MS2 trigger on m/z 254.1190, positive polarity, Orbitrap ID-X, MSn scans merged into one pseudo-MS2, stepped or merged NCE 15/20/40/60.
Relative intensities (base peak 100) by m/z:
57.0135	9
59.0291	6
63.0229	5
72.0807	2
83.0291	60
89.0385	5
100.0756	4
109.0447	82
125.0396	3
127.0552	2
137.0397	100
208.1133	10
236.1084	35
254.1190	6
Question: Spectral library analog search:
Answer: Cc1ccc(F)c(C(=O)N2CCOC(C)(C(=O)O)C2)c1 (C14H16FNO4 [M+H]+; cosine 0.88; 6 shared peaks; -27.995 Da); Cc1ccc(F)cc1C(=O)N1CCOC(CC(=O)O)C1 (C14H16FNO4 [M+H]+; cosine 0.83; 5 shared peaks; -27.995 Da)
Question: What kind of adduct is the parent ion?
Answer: [M+H]+
Question: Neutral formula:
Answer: C13H16FNO3
Question: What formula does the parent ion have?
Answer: C13H17FNO3+
Question: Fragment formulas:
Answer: 236.1084 C13H15FNO2+, 208.1133 C12H15FNO+, 137.0397 C8H6FO+, 125.0396 C7H6FO+, 109.0447 C7H6F+, 100.0756 C5H10NO+, 89.0385 C7H5+, 63.0229 C5H3+
Question: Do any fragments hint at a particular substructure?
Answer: 109.0447 = fluorobenzyl
Question: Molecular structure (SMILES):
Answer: c1cc(C(=O)NCC(C)(C)C(=O)O)c(C)cc1F
